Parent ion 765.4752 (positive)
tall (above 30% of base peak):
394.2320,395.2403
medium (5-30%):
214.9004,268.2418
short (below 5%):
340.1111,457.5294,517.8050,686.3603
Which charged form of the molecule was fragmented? [2M+Na]+
Neutral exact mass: 371.2434
Identify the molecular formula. C19H29N7O
Can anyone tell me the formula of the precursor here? C38H58N14NaO2+
Write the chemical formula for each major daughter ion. 394.2320 C19H29N7NaO+
Instrument: Bruker timsTOF Pro 2
CE: 40 eV
Collision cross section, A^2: 282.9
